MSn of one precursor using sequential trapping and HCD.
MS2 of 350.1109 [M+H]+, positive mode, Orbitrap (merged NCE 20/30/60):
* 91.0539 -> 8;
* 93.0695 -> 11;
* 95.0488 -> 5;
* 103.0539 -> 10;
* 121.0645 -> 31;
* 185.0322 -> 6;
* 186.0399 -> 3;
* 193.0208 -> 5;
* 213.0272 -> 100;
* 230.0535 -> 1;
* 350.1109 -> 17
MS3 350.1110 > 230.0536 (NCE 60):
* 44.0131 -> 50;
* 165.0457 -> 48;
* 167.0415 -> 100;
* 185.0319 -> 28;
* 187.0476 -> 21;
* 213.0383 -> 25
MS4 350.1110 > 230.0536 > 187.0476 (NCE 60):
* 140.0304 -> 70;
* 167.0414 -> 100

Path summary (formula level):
C17H15F3N3O2+ -(C8H8O)-> C9H7F3N3O+ -(CHNO)-> C8H6F3N2+
1. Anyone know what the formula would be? C17H14F3N3O2
2. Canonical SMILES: c1c(C(=O)NCCc2ccc(O)cc2)ccc2nc(C(F)(F)F)[nH]c12
3. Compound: N-[2-(4-hydroxyphenyl)ethyl]-2-(trifluoromethyl)-1H-benzimidazole-6-carboxamide
